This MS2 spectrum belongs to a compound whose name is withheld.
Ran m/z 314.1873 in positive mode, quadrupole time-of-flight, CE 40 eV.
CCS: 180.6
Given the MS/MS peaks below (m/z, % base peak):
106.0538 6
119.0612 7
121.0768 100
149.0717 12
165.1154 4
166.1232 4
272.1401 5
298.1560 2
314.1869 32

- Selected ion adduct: [M+H]+
- Parent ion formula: C18H24N3O2+
- Ion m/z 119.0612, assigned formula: C7H7N2+
- Give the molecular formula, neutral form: C18H23N3O2
- Report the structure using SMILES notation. Cc1cc(O)c(C(C)C)cc1NC(=O)C1CCn2ccnc2C1
